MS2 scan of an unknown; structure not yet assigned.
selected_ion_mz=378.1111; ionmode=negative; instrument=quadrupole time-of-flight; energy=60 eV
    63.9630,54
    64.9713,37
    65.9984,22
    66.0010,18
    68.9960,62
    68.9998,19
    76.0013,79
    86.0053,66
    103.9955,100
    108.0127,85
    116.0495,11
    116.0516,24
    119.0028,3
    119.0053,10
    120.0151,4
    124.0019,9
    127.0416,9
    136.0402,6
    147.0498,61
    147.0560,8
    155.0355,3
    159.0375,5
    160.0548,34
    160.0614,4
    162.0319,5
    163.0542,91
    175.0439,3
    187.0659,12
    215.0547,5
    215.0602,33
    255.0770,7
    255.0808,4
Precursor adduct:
[M-H]-
Neutral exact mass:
379.1177
Ion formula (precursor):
C15H19F3N3O3S-
What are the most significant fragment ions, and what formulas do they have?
163.0542 C5H11N2O2S-, 108.0127 C2H6NO2S-, 103.9955 C3F2NO-
Give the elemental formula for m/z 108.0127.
C2H6NO2S-
The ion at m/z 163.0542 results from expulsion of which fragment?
C10H8F3NO
Empirical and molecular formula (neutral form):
C15H20F3N3O3S
How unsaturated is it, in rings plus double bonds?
6
Does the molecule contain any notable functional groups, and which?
amide, sulfonamide, benzene ring, trifluoromethyl
Compound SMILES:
O=C(NCC(F)(F)F)c1ccc(CN(C2CC2)S(=O)(=O)N(C)C)cc1
